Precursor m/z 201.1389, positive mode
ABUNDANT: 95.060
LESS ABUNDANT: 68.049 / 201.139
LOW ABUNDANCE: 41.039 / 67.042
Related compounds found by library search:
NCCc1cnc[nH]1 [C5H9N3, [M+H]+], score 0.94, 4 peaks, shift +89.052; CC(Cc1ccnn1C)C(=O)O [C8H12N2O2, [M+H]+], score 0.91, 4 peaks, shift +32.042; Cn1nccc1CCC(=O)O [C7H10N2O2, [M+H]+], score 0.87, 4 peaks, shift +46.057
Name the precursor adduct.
[M+H]+
Neutral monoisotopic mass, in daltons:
200.1313
Formulas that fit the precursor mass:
C13H16N2 (+1.4 ppm), C10H17FN2O (-4.3 ppm)
Which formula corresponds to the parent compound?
C13H16N2
Interpreted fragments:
95.060 C5H7N2+
Structure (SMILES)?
Cc1cccc(C(C)c2cnc[nH]2)c1C
Instrument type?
Orbitrap ID-X
Which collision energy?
NCE 20/30/60 merged
